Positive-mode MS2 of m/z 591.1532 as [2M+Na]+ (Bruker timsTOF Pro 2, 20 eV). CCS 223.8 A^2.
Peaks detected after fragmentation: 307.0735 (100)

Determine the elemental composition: C12H16N2O4S.
